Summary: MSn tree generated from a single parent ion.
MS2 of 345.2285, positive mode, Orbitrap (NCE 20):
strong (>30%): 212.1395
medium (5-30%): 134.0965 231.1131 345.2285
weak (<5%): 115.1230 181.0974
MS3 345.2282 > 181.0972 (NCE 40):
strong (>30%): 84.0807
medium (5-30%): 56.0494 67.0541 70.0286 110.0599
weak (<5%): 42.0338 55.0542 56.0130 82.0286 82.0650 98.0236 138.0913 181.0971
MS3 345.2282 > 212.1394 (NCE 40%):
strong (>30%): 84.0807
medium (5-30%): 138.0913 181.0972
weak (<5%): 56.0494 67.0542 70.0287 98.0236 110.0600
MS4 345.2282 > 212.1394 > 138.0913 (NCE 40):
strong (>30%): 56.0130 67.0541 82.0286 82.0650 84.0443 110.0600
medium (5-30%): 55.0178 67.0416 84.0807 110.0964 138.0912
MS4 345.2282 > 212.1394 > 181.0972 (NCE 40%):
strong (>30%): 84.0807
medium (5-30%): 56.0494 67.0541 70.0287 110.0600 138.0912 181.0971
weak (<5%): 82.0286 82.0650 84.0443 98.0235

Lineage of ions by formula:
C19H29N4O2+ -(C10H16N2)-> C9H13N2O2+
C19H29N4O2+ -(C9H11N)-> C10H18N3O2+ -(C2H6N2O)-> C8H12NO+
C19H29N4O2+ -(C9H11N)-> C10H18N3O2+ -(CH5N)-> C9H13N2O2+
Adduct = [M+H]+
Formula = C19H28N4O2
Smiles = N(CCC(=O)N1CCCC(NC)C1)C(=O)N1CCc2ccccc2C1
